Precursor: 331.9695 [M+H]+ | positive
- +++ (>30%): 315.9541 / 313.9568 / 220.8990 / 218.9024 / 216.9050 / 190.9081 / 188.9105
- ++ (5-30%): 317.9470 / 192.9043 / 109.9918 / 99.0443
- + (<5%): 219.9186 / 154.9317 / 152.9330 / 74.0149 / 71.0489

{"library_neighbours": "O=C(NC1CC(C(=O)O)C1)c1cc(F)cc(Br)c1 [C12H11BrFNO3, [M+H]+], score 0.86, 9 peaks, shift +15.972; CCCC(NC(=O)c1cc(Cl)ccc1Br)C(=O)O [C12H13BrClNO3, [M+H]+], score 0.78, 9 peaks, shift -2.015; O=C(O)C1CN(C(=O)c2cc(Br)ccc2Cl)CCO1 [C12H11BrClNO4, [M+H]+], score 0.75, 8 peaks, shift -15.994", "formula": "C12H11BrClNO3", "groups": "carboxylic acid; amide; benzene ring; aryl chloride; aryl bromide", "smiles": "O=C(NC1CC(C(=O)O)C1)c1cc(Cl)ccc1Br", "name": "(1s,3s)-3-(2-bromo-5-chlorobenzamido)cyclobutane-1-carboxylic acid", "instrument": "Bruker timsTOF Pro 2", "collision_energy": "20/40/60 eV combined", "ccs": "160.7"}
